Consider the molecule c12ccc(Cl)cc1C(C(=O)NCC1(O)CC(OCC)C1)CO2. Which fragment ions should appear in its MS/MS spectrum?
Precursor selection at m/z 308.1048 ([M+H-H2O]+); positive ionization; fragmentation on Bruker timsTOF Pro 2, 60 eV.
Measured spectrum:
moz=67.0422; rel=9; ion=C4H5N+,
moz=80.0501; rel=4; ion=C5H6N+,
moz=82.0657; rel=40; ion=C5H8N+,
moz=89.0392; rel=19; ion=C7H5+,
moz=90.0472; rel=5; ion=C7H6+,
moz=99.0006; rel=10; ion=C5H4Cl+,
moz=125.0162; rel=100; ion=C7H6Cl+,
moz=153.0094; rel=3; ion=C8H6ClO+
Collision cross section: 166.6
